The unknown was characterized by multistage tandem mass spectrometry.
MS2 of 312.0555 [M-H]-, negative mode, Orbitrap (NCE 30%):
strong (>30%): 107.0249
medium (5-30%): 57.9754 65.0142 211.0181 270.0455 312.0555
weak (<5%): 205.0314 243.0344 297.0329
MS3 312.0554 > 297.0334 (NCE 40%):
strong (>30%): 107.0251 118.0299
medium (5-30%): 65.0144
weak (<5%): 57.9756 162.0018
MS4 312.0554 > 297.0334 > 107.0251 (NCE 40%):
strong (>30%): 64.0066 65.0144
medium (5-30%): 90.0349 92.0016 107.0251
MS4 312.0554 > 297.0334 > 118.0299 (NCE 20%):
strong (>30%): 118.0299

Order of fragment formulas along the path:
C14H10N5O2S- -(CH3)-> C13H7N5O2S-
1. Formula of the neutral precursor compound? C14H11N5O2S
2. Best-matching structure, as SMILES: s1c(-c2cnoc2C)nn2c(-c3ccc(OC)cc3)nnc12
3. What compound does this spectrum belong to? methyl 4-[6-(5-methyl-4-isoxazolyl)[1,2,4]triazolo[3,4-b][1,3,4]thiadiazol-3-yl]phenyl ether
